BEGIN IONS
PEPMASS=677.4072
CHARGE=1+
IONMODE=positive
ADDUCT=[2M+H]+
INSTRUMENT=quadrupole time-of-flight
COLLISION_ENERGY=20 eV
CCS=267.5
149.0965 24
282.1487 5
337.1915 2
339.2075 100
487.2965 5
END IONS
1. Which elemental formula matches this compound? C21H26N2O2
2. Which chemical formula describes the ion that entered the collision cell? C42H53N4O4+
3. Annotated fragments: 339.2075 C21H27N2O2+; 282.1487 C18H20NO2+; 149.0965 C10H13O+
4. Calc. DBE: 10
5. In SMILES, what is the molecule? c1(CNc2cc(C(=O)NC3CC3)ccc2C)ccc(OCCC)cc1
